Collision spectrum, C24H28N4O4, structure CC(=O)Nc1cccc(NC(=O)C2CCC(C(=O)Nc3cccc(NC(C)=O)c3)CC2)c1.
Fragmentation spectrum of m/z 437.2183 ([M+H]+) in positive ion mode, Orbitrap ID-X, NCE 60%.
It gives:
109.076 100 C6H9N2+
151.087 91 C8H11N2O+
177.066 78 C9H9N2O2+
135.055 74 C7H7N2O+
81.070 49 C6H9+
110.060 37 C6H8NO+
217.134 20 C13H17N2O+
241.134 19 C15H17N2O+
241.097 18 C14H13N2O2+
149.071 16 C8H9N2O+
109.065 14 C7H9O+
199.087 13 C12H11N2O+
